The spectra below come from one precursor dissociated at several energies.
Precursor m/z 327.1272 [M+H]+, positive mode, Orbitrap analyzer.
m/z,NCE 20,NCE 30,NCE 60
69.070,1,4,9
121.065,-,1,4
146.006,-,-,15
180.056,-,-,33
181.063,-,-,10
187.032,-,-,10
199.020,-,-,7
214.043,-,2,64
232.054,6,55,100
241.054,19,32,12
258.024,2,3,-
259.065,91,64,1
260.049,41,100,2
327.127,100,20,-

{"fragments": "259.065 C12H11N4OS+, 241.054 C12H9N4S+, 214.043 C11H8N3S+", "formula": "C17H18N4OS", "smiles": "Cc1cc(C(=O)NC2CCCC2)nc2cc(-c3cccs3)nn12", "name": "N-CYCLOPENTYL-7-METHYL-2-(THIOPHEN-2-YL)PYRAZOLO[1,5-A]PYRIMIDINE-5-CARBOXAMIDE"}
